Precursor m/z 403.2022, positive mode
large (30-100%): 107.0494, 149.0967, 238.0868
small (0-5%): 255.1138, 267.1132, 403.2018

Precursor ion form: [M+H]+. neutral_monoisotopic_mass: 402.1943. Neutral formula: C25H26N2O3. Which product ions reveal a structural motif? 107.0494 = hydroxybenzyl. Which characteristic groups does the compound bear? amide; benzene ring. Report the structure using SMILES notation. Cc1ccc(C(=O)NCc2ccc(OC(C)C)cc2)cc1NC(=O)c1ccccc1. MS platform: Bruker timsTOF Pro 2. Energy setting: 20 eV. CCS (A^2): 215.6.
